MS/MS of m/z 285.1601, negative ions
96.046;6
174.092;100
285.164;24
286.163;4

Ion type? [M-H]-. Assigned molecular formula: C17H22N2O2. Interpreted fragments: 174.092 C11H12NO-; 96.046 C5H6NO-. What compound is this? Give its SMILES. CC1(CNC(=O)c2cccc3c2CCCC3)CCC(=O)N1. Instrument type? Bruker timsTOF Pro 2. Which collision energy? 40 eV. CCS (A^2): 175.1.
